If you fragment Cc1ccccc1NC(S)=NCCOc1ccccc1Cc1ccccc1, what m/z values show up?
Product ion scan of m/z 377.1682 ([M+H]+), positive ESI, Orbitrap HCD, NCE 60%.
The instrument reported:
44.049: 100; 193.079: 93 (C10H13N2S+); 133.076: 92 (C8H9N2+); 91.054: 47 (C7H7+); 150.037: 29 (C8H8NS+); 61.011: 17; 108.081: 16 (C7H10N+); 106.065: 13 (C7H8N+); 116.049: 7 (C8H6N+); 105.070: 7 (C8H9+); 117.057: 7 (C8H7N+); 134.060: 5; 123.026: 4; 93.057: 3 (C6H7N+); 104.049: 2 (C7H6N+)
